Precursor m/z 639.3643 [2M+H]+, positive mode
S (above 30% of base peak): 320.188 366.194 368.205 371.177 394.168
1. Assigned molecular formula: C18H25NO4
2. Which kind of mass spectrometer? Bruker timsTOF Pro 2
3. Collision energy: 20 eV
4. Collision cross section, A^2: 252.8
